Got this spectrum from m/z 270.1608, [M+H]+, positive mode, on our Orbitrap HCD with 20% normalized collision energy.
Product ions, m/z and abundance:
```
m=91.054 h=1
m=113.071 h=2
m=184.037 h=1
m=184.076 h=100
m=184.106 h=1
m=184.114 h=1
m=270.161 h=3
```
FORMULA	C16H19N3O
PRECURSOR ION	C16H20N3O+
FRAGMENTS	184.076 C12H10NO+
GROUPS	amide; secondary amine; benzene ring; piperazine
SMILES	O=C(c1cccn1Cc1ccccc1)N1CCNCC1
